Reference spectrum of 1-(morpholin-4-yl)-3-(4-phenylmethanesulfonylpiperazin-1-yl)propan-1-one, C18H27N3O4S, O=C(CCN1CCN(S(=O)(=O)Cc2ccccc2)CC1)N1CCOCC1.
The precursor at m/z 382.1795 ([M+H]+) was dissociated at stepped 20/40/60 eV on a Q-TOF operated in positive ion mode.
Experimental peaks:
<pre>
[70.065,3] C4H8N+
[91.054,100] C7H7+
[97.076,2] C5H9N2+
[98.084,2] C5H10N2+
[99.091,3] C5H11N2+
[146.097,5]
[189.139,16]
[253.101,36] C12H17N2O2S+
[255.099,2]
[382.181,67] C18H28N3O4S+
</pre>
